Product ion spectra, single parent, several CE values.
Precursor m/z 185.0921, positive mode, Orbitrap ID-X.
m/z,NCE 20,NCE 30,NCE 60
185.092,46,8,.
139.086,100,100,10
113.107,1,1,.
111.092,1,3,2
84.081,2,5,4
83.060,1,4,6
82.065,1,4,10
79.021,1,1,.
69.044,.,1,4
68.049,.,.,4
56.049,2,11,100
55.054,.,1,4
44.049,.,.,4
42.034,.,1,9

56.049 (C3H6N+) becomes the base peak at high energy, while 139.086 (C7H11N2O+) holds that role at low energy.
Note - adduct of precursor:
[M+H]+
Molecular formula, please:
C8H12N2O3
Record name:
2-(3-cyclopropyl-2-oxoimidazolidin-1-yl)acetic acid
Structural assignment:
O=C(O)CN1CCN(C2CC2)C1=O
